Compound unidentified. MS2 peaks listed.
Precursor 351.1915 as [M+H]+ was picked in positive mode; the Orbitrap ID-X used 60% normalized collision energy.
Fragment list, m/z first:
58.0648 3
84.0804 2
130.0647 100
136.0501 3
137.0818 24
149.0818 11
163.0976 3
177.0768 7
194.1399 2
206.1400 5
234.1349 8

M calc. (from [M+H]+): 351.1915 - 1.0073 = 350.1842 Da
Within 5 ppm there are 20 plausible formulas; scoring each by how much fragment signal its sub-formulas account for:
C14H22F4N6 0.0 ppm, 30%
C18H26N2O5 +0.1 ppm, 62%
C19H30N2S2 -2.3 ppm, 62%
C19H22N6O -3.7 ppm, 100%
C19H27FN2OS +4.0 ppm, 62%
Unlike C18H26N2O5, C19H22N6O can explain m/z 137.0818, namely as C6H9N4+.
Top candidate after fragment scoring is C19H22N6O at -3.7 ppm with RDBE 12.
Consistent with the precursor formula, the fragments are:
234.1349 C11H16N5O+, loss of C8H7N
206.1400 C10H16N5+, loss of C9H7NO
177.0768 C8H9N4O+, loss of C11H14N2
149.0818 C7H9N4+, loss of C12H14N2O
137.0818 C6H9N4+, loss of C13H14N2O
130.0647 C9H8N+, loss of C10H15N5O
Fragment-to-structure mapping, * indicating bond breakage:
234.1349 *CC(=O)Nc1cc(N2CCN(C)CC2)ncn1
130.0647 *Cn1ccc2ccccc21
Annotation: n1cnc(NC(=O)Cn2ccc3ccccc32)cc1N1CCN(C)CC1, C19H22N6O
